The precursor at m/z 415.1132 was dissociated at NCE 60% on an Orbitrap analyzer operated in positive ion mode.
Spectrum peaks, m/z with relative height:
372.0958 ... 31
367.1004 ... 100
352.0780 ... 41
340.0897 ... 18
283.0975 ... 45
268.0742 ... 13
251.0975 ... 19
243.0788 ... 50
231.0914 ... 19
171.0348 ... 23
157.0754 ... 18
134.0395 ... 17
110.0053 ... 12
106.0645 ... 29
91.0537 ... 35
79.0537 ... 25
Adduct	[M+H]+
Neutral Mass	414.1063
Fragments	243.0788 C11H8FN6+; 91.0537 C7H7+; 79.0537 C6H7+
Formula	C22H15FN6S
Smiles	Cc1ccc(-n2nnnc2-c2cnc(-c3cccs3)nc2-c2ccccc2F)cc1
